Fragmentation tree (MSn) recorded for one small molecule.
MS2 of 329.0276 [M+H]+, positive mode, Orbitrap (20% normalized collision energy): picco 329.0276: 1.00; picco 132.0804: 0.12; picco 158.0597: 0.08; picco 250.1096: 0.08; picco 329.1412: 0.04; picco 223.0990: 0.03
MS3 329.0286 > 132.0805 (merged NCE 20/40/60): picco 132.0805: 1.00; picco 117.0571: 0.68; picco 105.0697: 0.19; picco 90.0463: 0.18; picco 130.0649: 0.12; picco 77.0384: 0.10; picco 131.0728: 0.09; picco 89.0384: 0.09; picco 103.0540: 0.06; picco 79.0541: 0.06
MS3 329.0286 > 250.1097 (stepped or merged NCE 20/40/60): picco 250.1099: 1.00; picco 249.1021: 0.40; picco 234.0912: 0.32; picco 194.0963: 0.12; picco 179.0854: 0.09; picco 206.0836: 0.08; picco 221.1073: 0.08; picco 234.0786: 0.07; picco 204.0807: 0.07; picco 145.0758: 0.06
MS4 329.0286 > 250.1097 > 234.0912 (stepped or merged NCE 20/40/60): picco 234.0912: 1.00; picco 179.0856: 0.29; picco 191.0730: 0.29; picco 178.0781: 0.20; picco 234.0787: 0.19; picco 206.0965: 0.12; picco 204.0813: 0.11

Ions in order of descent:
C16H14BrN2O+ -(C7H4BrNO)-> C9H10N+
C16H14BrN2O+ -(Br)-> C16H14N2O+ -(H2N)-> C16H12NO+
formula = C16H13BrN2O
smiles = c1cc(C2C=NN(c3ccc(Br)cc3)C2=O)ccc1C
